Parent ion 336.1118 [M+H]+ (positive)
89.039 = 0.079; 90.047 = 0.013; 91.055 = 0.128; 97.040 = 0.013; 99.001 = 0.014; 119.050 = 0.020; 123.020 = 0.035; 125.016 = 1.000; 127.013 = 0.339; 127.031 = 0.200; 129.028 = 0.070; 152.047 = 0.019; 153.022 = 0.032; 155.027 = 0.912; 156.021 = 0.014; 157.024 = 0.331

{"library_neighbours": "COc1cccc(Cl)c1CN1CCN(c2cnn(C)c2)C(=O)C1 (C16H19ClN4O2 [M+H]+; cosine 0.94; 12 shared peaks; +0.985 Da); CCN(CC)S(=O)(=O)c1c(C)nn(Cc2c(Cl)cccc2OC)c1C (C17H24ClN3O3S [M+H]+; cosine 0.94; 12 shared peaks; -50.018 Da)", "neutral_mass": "335.1037", "candidate_formulas": "C16H18ClN3O3 (+2.5 ppm), C16H18ClF4N (-5.6 ppm), C11H20F3NO5S (+9.2 ppm); 74 CHNOPSFCl formulas within 10 ppm", "formula": "C16H18ClN3O3", "name": "N-[(5-chloro-2-methoxyphenyl)methyl]-6-oxo-1-propyl-1,6-dihydropyridazine-3-carboxamide", "smiles": "CCCn1nc(C(=O)NCc2cc(Cl)ccc2OC)ccc1=O", "instrument": "Bruker timsTOF Pro 2", "collision_energy": "40 eV", "ccs": "185.6"}
